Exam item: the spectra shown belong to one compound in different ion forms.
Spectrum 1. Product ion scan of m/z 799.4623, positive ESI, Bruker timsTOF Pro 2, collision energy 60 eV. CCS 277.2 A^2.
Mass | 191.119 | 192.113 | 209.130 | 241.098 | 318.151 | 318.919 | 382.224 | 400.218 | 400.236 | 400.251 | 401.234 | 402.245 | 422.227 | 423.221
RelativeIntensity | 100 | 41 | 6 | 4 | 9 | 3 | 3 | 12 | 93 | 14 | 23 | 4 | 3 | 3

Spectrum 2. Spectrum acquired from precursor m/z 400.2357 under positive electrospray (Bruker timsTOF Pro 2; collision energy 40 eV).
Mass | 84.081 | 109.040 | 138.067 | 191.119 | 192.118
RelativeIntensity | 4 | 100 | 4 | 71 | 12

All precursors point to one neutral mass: 399.2275 from 799.4623 as [2M+H]+; 399.2284 from 400.2357 as [M+H]+.
formula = C21H29N5O3
fragments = from the [M+H]+ precursor, 191.119 C11H15N2O+, 138.067 C6H8N3O+, 109.040 C5H5N2O+, 84.081 C5H10N+
smiles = Cc1cc(C(=O)N2CCC(n3ncc(C(=O)O)c3C)CC2)nn1C1CCCCC1
